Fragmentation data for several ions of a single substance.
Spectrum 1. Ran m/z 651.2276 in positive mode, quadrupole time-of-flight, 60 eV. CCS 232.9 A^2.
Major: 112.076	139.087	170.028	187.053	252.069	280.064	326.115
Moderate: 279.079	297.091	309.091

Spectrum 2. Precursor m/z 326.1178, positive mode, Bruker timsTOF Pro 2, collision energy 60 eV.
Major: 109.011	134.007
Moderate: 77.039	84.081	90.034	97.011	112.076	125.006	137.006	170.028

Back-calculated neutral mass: 325.1102 from 651.2276 as [2M+H]+, 325.1105 from 326.1178 as [M+H]+.
{"formula": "C14H19N3O4S", "fragments": "from the [M+H]+ precursor, 125.006 C6H5OS+; 112.076 C6H10NO+; 109.011 C6H5S+; 97.011 C5H5S+; 84.081 C5H10N+", "smiles": "CC1(C(=O)NCc2ccccc2S(N)(=O)=O)CCC(=O)NC1"}
